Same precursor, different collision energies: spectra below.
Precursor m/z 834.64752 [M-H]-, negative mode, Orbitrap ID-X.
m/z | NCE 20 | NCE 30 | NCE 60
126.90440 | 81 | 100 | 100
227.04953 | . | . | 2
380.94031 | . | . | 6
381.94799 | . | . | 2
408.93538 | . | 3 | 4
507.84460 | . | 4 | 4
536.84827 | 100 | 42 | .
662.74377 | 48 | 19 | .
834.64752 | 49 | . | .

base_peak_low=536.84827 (C19H7I2O3-); base_peak_high=126.90440 (I-)
- Major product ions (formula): 662.74377 C19H6I3O3-, 536.84827 C19H7I2O3-, 126.90440 I-
- Predicted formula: C20H8I4O5
- Chemical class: Organoheterocyclic compounds > Benzopyrans > 1-benzopyrans
- Predicted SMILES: O=C1OC2(c3ccccc31)c1cc(I)c(O)c(I)c1Oc1c2cc(I)c(O)c1I
- Best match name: Erythrosin B
